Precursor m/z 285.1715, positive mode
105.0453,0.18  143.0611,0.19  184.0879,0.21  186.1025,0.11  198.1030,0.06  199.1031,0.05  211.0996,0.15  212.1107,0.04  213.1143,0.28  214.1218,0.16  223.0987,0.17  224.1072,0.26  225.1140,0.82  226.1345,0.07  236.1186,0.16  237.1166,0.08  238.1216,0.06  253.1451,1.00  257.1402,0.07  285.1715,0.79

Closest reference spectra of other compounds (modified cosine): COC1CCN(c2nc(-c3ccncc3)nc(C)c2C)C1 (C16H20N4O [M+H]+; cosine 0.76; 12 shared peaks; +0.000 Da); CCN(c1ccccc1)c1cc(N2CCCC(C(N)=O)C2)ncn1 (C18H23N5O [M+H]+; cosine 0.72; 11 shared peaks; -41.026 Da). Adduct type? [M+H]+. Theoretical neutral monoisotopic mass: 284.1637. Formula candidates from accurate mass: C16H20N4O (+1.8 ppm), C14H25N2O2P (-4.0 ppm), C8H24N6O3S (+4.1 ppm); 16 CHNOPSFCl formulas within 10 ppm. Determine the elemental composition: C16H20N4O. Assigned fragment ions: 253.1451 C15H17N4+, 225.1140 C13H13N4+, 213.1143 C12H13N4+. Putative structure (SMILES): COC1CCN(c2nc(-c3ccccn3)nc(C)c2C)C1. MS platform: Bruker timsTOF Pro 2. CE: 40 eV. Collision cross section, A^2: 167.1.
